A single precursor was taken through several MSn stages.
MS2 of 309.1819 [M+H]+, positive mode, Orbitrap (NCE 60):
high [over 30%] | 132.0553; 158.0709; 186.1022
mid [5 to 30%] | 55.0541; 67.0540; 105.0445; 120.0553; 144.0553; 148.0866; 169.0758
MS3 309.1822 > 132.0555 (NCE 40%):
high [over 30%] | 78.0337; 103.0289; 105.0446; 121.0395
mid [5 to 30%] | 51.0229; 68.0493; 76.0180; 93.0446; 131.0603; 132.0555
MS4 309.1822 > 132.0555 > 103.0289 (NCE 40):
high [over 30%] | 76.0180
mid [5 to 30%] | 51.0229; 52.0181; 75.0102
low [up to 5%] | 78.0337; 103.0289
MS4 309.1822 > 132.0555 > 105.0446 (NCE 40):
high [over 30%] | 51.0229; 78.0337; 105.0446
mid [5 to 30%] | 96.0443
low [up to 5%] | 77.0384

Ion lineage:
C17H21N6+ -(C10H15N3)-> C7H6N3+ -(CH3N)-> C6H3N2+
C17H21N6+ -(C10H15N3)-> C7H6N3+ -(CHN)-> C6H5N2+
Which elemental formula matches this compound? C17H20N6. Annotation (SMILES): Cc1cnc(N(C)C2CCCN(c3ncccc3C#N)C2)nc1.
